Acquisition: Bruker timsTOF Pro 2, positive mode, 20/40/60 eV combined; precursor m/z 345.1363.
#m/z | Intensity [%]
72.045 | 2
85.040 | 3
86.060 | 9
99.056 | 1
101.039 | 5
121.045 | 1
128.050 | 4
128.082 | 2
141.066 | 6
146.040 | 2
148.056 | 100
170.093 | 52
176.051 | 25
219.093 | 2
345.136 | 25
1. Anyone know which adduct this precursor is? [M+H]+
2. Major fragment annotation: 176.051 C10H7FNO+, 170.093 C7H12N3O2+, 148.056 C9H7FN+
3. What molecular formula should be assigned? C17H17FN4O3
4. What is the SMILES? Cc1nnc(C2CN(C(=O)Cc3c[nH]c4ccc(F)cc34)CCO2)o1
